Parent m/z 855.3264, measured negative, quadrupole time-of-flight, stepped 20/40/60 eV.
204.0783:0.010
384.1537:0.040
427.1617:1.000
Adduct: [2M-H]-
Neutral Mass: 428.1671
Formula: C19H23F3N4O4
Precursor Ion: C38H45F6N8O8-
Smiles: CCCn1c(=O)[nH]c(=O)c2cc(C(=O)NC3CCCC(OCC(F)(F)F)C3)cnc21
